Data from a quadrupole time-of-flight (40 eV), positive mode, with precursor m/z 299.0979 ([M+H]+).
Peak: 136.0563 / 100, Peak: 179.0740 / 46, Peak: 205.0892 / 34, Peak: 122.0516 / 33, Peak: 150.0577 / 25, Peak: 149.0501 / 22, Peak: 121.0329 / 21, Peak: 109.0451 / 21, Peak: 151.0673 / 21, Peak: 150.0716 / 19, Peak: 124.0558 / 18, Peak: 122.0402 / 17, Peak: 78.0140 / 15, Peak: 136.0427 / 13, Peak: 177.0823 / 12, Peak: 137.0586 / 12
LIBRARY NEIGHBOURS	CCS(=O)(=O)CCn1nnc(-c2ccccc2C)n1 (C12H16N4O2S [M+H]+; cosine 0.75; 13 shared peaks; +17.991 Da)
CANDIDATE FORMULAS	C12H15FN4O2S (+2.2 ppm), C7H16ClFN8S (+5.0 ppm), C12H24ClO2PS (-5.7 ppm), C9H19N2O7P (-7.9 ppm), C13H16FN2O3P (+7.9 ppm); 44 CHNOPSFCl formulas within 10 ppm
FORMULA	C12H15FN4O2S
PRECURSOR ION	C12H16FN4O2S+
FRAGMENTS	205.0892 C10H10FN4+; 179.0740 C8H8FN4+; 121.0329 C4H9O2S+
GROUPS	sulfone; benzene ring; aryl fluoride
NAME	2-[2-(ethanesulfonyl)ethyl]-5-(4-fluoro-3-methylphenyl)-2H-1,2,3,4-tetrazole
SMILES	CCS(=O)(=O)CCn1nnc(-c2ccc(F)c(C)c2)n1
